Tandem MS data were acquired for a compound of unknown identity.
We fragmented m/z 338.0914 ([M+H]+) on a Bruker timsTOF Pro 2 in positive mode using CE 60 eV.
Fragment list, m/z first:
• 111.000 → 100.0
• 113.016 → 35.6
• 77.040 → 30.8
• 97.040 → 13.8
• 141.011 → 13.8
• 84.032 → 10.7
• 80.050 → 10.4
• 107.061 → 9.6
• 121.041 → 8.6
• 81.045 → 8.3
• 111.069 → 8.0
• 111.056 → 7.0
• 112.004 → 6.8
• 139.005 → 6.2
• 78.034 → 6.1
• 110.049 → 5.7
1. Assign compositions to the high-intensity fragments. 141.011 C7H6ClO+, 113.016 C6H6Cl+, 111.000 C6H4Cl+, 107.061 C6H7N2+, 97.040 C4H5N2O+, 84.032 C3H4N2O+, 80.050 C5H6N+, 77.040 C6H5+
2. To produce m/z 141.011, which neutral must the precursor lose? C8H11N3O3
3. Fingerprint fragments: 77.040 = phenyl
4. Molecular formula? C15H16ClN3O4
5. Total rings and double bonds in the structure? 9
6. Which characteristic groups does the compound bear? amide; benzene ring; pyrazole; aryl chloride
7. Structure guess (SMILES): O=C(COc1ccccc1Cl)NC1COCC1Oc1cn[nH]c1
